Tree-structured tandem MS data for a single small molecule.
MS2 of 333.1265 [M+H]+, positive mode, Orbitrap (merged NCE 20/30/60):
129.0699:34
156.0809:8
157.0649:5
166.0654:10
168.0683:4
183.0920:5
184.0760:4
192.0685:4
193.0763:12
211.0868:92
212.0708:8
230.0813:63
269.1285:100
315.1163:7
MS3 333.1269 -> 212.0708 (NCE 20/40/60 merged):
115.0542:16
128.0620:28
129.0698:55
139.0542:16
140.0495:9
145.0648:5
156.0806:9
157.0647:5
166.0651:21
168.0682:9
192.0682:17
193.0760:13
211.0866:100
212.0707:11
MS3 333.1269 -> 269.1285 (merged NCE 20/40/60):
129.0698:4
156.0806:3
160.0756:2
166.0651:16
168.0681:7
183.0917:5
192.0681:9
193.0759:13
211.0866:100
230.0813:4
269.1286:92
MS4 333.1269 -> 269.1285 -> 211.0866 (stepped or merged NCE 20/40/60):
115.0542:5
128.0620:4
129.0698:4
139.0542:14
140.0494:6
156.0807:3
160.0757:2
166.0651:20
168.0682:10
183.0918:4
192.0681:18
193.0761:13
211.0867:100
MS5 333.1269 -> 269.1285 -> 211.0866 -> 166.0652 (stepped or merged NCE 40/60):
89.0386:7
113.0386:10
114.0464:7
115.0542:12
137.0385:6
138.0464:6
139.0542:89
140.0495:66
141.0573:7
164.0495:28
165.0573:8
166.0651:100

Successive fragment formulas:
C17H21N2O3S+ -(C4H11NOS)-> C13H10NO2+
C17H21N2O3S+ -(CH4OS)-> C16H17N2O2+ -(C3H6O)-> C13H11N2O+ -(CH3NO)-> C12H8N+
Q: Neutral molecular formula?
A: C17H20N2O3S
Q: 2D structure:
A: c1c(-c2ccccc2)c(C)[nH]c(=O)c1C(=O)NC(C)C[S+](C)[O-]
